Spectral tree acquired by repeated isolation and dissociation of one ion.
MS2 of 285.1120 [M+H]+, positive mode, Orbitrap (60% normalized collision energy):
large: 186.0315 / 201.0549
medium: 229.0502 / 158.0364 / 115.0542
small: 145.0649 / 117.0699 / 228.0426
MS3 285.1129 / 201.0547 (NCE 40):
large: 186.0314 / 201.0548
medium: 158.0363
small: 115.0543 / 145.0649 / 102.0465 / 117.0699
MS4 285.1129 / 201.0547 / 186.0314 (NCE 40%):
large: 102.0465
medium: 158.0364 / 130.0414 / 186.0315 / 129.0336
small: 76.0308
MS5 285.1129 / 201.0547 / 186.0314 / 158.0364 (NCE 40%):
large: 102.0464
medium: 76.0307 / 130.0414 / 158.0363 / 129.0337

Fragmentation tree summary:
C17H17O4+, minus C5H8O gives C12H9O3+, minus CH3 gives C11H6O3+, minus CO gives C10H6O2+
1. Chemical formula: C17H16O4
2. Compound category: Coumarins and derivatives / Furanocoumarins
3. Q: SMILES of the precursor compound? c1cc2c(OC)c3ccoc3c(CC=C(C)C)c2oc1=O
4. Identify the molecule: Swietenocoumarin B
5. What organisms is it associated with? Dorstenia gigas, Chloroxylon faho
